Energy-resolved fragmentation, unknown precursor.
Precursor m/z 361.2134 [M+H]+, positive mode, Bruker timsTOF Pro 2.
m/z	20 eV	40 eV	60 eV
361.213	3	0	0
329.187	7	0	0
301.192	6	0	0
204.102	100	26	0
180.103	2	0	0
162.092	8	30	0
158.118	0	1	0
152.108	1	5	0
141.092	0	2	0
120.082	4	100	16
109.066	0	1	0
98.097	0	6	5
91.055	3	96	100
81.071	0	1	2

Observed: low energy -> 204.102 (C12H14NO2+) base peak; high energy -> 91.055 (C7H7+) base peak.
Proposed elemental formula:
C20H28N2O4
Top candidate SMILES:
c1ccccc1CN(CCC(=O)NC1(C(=O)OC)CCCCC1)C(C)=O
